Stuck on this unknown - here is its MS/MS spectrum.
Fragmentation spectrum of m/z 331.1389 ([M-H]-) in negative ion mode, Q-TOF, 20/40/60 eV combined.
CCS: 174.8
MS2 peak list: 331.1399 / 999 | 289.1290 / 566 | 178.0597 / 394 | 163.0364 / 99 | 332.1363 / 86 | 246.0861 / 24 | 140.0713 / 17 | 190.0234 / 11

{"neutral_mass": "332.1460", "neutral_losses": "C2H2O (ketene) to 289.1290", "formula": "C14H19F3N4O2", "groups": "amide; pyrrolidine; pyrazole; trifluoromethyl", "smiles": "Cn1nc(C(F)(F)F)c(C)c1NC(=O)C1(C)CCN(C(C)=O)C1"}
